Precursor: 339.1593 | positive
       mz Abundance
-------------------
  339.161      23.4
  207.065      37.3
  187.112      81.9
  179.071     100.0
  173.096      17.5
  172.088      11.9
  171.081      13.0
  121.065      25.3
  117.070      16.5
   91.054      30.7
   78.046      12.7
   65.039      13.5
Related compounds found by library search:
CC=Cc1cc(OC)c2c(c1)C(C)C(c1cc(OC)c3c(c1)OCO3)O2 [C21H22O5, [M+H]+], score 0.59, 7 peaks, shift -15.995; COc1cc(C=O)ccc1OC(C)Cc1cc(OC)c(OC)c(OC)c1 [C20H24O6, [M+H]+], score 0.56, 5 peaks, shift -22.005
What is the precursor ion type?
[M+H-2H2O]+
Formula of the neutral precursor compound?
C21H26O6
Key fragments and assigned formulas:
187.112 C13H15O+; 179.071 C10H11O3+; 173.096 C12H13O+; 121.065 C8H9O+; 91.054 C7H7+
What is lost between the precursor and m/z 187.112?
C8H8O3
Molecular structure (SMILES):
COc1cc(CCc2ccc(OCC(O)C(C)(C)O)cc2)cc2c1OCO2
Name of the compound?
1-[4-[2-(7-methoxy-1,3-benzodioxol-5-yl)ethyl]phenoxy]-3-methylbutane-2,3-diol
Instrument:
Orbitrap ID-X, MSn scans merged into one pseudo-MS2
Which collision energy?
NCE 20/30/40/60 merged
